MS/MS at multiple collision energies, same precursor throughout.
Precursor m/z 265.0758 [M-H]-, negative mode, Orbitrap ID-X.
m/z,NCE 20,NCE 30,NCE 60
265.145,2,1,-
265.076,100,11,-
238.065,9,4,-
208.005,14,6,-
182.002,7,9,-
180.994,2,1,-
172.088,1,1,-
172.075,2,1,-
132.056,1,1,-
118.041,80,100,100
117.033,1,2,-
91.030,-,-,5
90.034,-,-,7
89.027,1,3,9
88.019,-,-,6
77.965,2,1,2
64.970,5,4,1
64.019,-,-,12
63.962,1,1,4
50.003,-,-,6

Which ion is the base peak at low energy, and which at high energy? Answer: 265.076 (C11H13N4O2S-) and 118.041 (C6H4N3-), respectively.
- Deduce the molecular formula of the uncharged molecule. C11H14N4O2S
- Please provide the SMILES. CCC1CC1NS(=O)(=O)c1cnn2ncccc12
